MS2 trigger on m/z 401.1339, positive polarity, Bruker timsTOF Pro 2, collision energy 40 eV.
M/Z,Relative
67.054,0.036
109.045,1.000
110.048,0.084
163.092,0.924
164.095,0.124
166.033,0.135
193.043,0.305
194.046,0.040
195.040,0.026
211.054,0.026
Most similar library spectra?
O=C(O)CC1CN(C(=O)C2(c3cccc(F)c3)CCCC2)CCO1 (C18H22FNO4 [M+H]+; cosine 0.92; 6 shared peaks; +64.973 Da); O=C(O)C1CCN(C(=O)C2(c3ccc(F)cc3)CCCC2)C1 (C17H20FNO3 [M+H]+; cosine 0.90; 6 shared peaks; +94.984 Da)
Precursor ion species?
[M+H]+
Which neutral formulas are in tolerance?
C15H27Cl2FN4OS (-0.1 ppm), C13H25F4O7P (-1.9 ppm), C21H21FN2O3S (+2.3 ppm), C19H21N4O4P (-8.5 ppm), C17H23ClFN4O2P (+8.8 ppm); 169 CHNOPSFCl formulas within 10 ppm
Neutral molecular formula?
C21H21FN2O3S
Which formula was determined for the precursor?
C21H22FN2O3S+
Which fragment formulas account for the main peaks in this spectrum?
193.043 C9H9N2OS+, 163.092 C11H12F+, 109.045 C7H6F+, 67.054 C5H7+
Fingerprint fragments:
109.045 = fluorobenzyl
rdbe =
12
In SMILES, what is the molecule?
O(Cc1nc2sc(C)c(C)c2c(=O)[nH]1)C(=O)C1(c2ccccc2F)CCCC1
